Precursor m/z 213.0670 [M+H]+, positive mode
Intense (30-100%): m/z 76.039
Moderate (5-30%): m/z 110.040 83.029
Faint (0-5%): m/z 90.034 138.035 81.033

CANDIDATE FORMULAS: C9H9FN2O3 (0.0 ppm), C6H14Cl2N4 (+0.8 ppm), C10H13O3P (-2.4 ppm), C11H13ClO2 (-3.2 ppm); 5 CHNOPSFCl formulas within 5 ppm
FORMULA: C9H9FN2O3
FRAGMENTS: 110.040 C6H5FN+; 90.034 C6H4N+; 76.039 C2H6NO2+
RDBE: 6
SMILES: O=C(O)CNC(=O)Nc1ccccc1F
INSTRUMENT: Orbitrap ID-X, MSn scans merged into one pseudo-MS2
COLLISION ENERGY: merged NCE 15/20/40/60
